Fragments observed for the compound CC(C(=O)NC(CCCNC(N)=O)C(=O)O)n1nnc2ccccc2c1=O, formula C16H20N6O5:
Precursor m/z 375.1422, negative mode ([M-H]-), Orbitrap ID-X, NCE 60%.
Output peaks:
[41.998] 100 = CNO-
[54.034] 3
[59.024] 6
[83.061] 22
[85.076] 3
[90.034] 12
[113.035] 2
[114.055] 14
[118.029] 12
[119.049] 4
[120.044] 13
[130.065] 11
[131.037] 51
[131.081] 44
[132.032] 5
[144.044] 5
[146.035] 14
[146.060] 11
[174.055] 9 = C8H6N4O-
